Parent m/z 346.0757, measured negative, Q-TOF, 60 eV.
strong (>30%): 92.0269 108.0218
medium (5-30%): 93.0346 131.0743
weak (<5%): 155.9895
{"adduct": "[M-H]-", "precursor_ion": "C17H16NO5S-", "formula": "C17H17NO5S", "rdbe": "10", "smiles": "O=C(O)COc1ccc(S(=O)(=O)Nc2ccc3c(c2)CCC3)cc1"}
